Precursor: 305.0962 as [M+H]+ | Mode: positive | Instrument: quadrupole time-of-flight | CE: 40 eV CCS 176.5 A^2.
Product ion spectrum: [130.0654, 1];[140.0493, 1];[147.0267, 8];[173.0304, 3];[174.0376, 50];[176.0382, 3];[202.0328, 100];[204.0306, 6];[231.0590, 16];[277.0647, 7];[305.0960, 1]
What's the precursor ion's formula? C15H17N2O3S+. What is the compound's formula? C15H16N2O3S. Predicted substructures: ester; amide; pyridine; thiophene. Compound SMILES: CCOC(=O)CNC(=O)c1ccc(-c2cccs2)nc1C.
